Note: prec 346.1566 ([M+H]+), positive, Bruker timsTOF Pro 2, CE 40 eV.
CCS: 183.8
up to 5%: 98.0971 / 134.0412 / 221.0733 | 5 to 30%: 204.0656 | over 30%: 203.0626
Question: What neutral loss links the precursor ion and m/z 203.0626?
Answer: C7H13NO2
Question: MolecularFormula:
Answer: C18H20FN3O3
Question: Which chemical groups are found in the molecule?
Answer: carboxylic acid; amide; benzene ring; pyrazole; aryl fluoride
Question: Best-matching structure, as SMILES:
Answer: Cn1nc(C(=O)NC2(C(=O)O)CCCCC2)cc1-c1ccc(F)cc1
